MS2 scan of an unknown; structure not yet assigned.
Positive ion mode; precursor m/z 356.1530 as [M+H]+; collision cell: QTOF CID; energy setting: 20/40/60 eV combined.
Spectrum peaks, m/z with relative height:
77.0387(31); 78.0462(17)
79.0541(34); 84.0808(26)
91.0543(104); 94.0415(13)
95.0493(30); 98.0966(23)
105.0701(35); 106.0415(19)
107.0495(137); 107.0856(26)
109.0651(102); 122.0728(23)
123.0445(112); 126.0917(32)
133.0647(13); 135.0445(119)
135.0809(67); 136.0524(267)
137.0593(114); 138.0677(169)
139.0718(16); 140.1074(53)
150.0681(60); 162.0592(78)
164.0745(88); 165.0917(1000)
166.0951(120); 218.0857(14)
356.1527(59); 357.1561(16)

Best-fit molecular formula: C17H25NO5S
Best-matching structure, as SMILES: CCN(C(=O)C(C)Oc1ccc(C)cc1OC)C1CCS(=O)(=O)C1
Name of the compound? N-(1,1-dioxo-1lambda6-thiolan-3-yl)-N-ethyl-2-(2-methoxy-4-methylphenoxy)propanamide
